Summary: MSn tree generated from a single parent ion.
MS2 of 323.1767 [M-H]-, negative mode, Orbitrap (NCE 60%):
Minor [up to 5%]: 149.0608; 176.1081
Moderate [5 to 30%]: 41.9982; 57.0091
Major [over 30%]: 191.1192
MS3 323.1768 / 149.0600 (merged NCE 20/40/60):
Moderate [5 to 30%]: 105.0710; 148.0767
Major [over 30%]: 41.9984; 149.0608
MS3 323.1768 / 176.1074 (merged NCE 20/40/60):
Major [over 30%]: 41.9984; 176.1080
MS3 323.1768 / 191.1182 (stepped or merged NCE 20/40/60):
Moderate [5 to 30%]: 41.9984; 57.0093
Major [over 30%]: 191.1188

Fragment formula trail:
C20H23N2O2-, minus C9H9NO gives C11H14NO-
C20H23N2O2-, minus C9H8O gives C11H15N2O-
1. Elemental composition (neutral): C20H24N2O2
2. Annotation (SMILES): CC(C)(C)c1ccc(C(=O)NNC(=O)CCc2ccccc2)cc1
